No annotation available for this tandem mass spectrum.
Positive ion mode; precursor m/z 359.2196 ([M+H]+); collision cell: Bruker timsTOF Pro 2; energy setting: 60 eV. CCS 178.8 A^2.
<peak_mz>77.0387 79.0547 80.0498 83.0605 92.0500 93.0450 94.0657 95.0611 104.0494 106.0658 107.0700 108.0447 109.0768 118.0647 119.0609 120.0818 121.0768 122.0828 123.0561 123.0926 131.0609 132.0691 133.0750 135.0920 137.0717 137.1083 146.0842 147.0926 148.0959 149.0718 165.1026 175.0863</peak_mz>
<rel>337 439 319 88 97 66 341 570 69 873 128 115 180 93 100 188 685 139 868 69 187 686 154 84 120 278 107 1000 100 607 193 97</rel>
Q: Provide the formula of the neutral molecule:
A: C18H26N6O2
Q: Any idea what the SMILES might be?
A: Cn1cc(C(=O)N2CCCC(Cn3cncn3)C2)c(C2CCOCC2)n1
